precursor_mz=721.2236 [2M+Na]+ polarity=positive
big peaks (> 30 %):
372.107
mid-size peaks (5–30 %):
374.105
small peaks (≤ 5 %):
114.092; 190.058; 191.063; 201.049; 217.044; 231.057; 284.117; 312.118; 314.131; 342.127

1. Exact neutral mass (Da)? 349.1169
2. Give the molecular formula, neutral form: C15H19ClF3N3O
3. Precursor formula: C30H38Cl2F6N6NaO2+
4. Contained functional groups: amide, piperidine, pyrazole, trifluoromethyl, aryl chloride
5. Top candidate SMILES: C1(C(F)(F)F)CCN(C(=O)c2nn(C)c(C)c2Cl)CC12CCC2
6. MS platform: Bruker timsTOF Pro 2
7. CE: 60 eV
8. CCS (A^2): 258.4
